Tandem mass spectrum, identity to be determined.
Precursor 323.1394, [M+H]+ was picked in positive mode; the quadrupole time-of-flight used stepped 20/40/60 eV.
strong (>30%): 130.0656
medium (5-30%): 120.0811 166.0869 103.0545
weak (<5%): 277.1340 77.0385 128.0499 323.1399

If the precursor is [M+H]+, then M = 323.1394 - 1.0073 = 322.1321 Da.
Within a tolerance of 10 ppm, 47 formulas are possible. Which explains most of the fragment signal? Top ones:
C10H20FN6O3P +0.8 ppm, 99%
C19H18N2O3 +1.2 ppm, 100%
C13H19N6O2P +4.4 ppm, 100%
Tie-break: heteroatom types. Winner C19H18N2O3 (+1.2 ppm, RDBE 12); runner-up C13H19N6O2P needs more element kinds.
Fragment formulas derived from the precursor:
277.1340 C18H17N2O+, loss of formic acid (or H2O + CO) (CH2O2)
166.0869 C9H12NO2+, loss of C10H7NO
130.0656 C9H8N+, loss of C10H11NO3; indolylmethyl (quinolinium)
120.0811 C8H10N+, loss of C11H9NO3; phenylalanine immonium
103.0545 C8H7+, loss of C11H12N2O3
77.0385 C6H5+, loss of C13H14N2O3; phenyl
Spectrum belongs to indole-3-acetyl-phenylalanine (C19H18N2O3); structure given as O=C(Cc1c[nH]c2ccccc12)NC(Cc1ccccc1)C(=O)O.
